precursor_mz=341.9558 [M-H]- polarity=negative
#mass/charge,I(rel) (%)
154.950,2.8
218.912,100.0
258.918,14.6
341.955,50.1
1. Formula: C11H10BrN3O3S
2. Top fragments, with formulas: 218.912 C6H4BrO2S-
3. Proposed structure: O=S(=O)(Nc1noc(C2CC2)n1)c1ccc(Br)cc1
4. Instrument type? Bruker timsTOF Pro 2
5. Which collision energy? 20 eV
6. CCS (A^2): 167.8
